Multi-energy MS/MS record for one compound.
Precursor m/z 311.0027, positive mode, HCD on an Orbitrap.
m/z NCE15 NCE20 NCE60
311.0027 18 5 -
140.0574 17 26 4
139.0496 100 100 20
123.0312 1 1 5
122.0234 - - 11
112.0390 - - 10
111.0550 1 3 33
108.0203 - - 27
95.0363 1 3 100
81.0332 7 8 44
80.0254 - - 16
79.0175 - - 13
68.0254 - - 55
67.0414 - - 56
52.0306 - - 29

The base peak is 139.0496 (C6H7N2O2+) when the collision energy is low and 95.0363 (C5H5NO+) when it is high.
{"adduct": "[M+H]+", "fragments": "140.0574 C6H8N2O2+, 139.0496 C6H7N2O2+, 122.0234 C6H4NO2+, 112.0390 C5H6NO2+, 111.0550 C5H7N2O+, 108.0203 C6H4O2+, 95.0363 C5H5NO+, 81.0332 C5H5O+", "formula": "C12H11BrN2O3", "smiles": "NNC(=O)c1ccc(COc2ccccc2Br)o1"}
